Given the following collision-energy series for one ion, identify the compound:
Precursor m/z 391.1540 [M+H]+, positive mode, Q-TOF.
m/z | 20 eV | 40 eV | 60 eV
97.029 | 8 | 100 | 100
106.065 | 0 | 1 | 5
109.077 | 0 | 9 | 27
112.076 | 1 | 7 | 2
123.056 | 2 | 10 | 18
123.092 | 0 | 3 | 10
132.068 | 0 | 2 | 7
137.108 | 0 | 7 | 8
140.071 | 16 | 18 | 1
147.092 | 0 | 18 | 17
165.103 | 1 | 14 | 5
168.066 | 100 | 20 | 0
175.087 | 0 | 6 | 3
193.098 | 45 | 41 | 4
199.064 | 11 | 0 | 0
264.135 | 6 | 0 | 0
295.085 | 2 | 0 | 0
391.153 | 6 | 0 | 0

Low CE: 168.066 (C8H10NO3+) most intense. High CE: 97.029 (C5H5O2+) most intense.
Which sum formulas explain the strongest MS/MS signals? 199.064 C9H12ClN2O+; 193.098 C10H13N2O2+; 168.066 C8H10NO3+; 165.103 C9H13N2O+; 147.092 C9H11N2+; 140.071 C7H10NO2+; 123.056 C6H7N2O+; 109.077 C6H9N2+. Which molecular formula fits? C19H23ClN4O3. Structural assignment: c1(C)c(C2OCCC2C(=O)N(C)CC(=O)Nc2cccc(Cl)c2)cnn1C. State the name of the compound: N-(3-chlorophenyl)-2-{1-[(2S,3S)-2-(1,5-dimethyl-1H-pyrazol-4-yl)oxolan-3-yl]-N-methylformamido}acetamide.
